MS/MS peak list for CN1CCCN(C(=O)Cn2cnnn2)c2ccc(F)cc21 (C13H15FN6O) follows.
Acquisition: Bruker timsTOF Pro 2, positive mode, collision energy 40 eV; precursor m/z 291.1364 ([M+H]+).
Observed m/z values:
{(151.0677 100.0) = C8H8FN2+ | (165.0830 37.1) = C9H10FN2+ | (137.0523 37.0) = C7H6FN2+ | (163.0671 36.6) = C9H8FN2+ | (149.0542 32.9) | (136.0554 32.5) = C8H7FN+ | (150.0655 32.0) | (177.0827 28.9) = C10H10FN2+}
